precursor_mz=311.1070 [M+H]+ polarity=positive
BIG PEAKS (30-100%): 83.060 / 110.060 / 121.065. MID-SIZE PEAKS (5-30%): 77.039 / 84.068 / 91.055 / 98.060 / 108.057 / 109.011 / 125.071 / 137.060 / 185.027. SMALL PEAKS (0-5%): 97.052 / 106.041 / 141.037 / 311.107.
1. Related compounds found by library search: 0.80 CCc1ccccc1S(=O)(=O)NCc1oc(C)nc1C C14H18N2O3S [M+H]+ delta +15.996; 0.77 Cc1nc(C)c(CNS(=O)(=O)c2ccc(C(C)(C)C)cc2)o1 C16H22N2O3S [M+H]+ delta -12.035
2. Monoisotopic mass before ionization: 310.0987
3. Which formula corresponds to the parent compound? C14H18N2O4S
4. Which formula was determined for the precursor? C14H19N2O4S+
5. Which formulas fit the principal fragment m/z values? 185.027 C8H9O3S+, 125.071 C6H9N2O+, 121.065 C8H9O+, 110.060 C6H8NO+, 108.057 C7H8O+, 98.060 C5H8NO+, 91.055 C7H7+, 83.060 C4H7N2+
6. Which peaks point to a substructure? 77.039 = phenyl
7. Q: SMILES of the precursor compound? Cc1nc(C)c(CNS(=O)(=O)c2ccc(OC)cc2C)o1
8. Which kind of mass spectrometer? Bruker timsTOF Pro 2
9. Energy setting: 40 eV
10. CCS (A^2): 171.5
